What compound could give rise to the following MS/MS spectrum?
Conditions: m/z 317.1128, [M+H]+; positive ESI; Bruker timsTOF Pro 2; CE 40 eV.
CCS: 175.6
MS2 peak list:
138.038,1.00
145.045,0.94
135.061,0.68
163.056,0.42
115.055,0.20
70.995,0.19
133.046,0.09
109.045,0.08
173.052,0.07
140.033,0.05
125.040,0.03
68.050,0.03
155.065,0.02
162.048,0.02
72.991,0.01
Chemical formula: C17H17FN2OS. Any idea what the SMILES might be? O=C(NCc1csc(C2CC2)n1)C1CC1c1ccccc1F.
